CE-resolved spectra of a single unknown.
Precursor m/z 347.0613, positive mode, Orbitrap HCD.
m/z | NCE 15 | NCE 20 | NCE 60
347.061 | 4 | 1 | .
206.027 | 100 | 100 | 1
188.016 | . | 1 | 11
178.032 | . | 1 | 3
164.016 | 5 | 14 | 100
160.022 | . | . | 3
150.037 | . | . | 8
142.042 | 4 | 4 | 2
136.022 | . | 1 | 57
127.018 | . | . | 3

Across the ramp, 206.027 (C10H8NO2S+) is the base peak at the low end and 164.016 (C8H6NOS+) at the high end.
Which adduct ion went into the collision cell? [M+H]+
Key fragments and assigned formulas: 206.027 C10H8NO2S+; 188.016 C10H6NOS+; 164.016 C8H6NOS+; 136.022 C7H6NS+
Neutral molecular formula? C17H15ClN2O2S
Can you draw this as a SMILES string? CN(C(=O)CC1Sc2ccccc2NC1=O)c1ccc(Cl)cc1
Assigned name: N-(4-chlorophenyl)-N-methyl-2-(3-oxo-3,4-dihydro-2H-1,4-benzothiazin-2-yl)acetamide
